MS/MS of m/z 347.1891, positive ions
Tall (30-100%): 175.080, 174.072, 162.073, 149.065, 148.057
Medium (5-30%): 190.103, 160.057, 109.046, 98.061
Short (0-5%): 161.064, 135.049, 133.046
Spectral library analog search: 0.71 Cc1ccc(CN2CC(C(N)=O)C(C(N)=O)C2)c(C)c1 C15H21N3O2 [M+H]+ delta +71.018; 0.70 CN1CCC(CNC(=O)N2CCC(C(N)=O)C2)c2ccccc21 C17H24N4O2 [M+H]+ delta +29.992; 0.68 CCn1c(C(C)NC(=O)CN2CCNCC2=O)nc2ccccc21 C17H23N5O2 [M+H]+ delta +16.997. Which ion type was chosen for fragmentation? [M+H]+. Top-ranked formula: C18H23FN4O2. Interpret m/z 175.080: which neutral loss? C7H14N3O2. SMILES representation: N(C(=O)NC1CC(=O)N(C)C1)C(C)Cc1cn(C)c2ccc(F)cc12. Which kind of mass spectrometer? Bruker timsTOF Pro 2. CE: 60 eV.
